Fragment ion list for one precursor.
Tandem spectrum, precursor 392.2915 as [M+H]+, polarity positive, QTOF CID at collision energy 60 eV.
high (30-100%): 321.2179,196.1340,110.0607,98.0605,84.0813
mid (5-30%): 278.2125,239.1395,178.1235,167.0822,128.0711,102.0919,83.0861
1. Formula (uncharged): C22H37N3O3
2. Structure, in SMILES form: O=C(C1CCN(C(=O)N2CCCC2)CC1)N1CCC(OC2CCCCC2)CC1
